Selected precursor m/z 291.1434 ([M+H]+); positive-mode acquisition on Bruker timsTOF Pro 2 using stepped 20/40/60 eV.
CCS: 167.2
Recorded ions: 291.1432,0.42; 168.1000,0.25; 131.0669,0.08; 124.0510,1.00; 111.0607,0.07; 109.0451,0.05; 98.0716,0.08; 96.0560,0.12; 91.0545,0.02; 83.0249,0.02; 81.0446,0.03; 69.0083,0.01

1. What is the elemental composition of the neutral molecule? C12H17F3N4O
2. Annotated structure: Cn1ccc(NC(=O)NC(C2CCCC2)C(F)(F)F)n1
